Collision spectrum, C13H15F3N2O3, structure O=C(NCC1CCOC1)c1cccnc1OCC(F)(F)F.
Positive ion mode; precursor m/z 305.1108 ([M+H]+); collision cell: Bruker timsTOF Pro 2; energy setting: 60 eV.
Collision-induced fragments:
{"ms2": [
  {"mass": 96.025, "ab": 100},
  {"mass": 176.032, "ab": 32},
  {"mass": 204.027, "ab": 23},
  {"mass": 76.019, "ab": 16},
  {"mass": 128.031, "ab": 12},
  {"mass": 124.020, "ab": 10},
  {"mass": 126.035, "ab": 8},
  {"mass": 184.021, "ab": 8},
  {"mass": 93.021, "ab": 7},
  {"mass": 156.026, "ab": 7},
  {"mass": 78.034, "ab": 5},
  {"mass": 84.025, "ab": 4},
  {"mass": 101.020, "ab": 4},
  {"mass": 98.040, "ab": 3},
  {"mass": 106.029, "ab": 3},
  {"mass": 75.011, "ab": 3}
]}
CCS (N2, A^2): 159.9
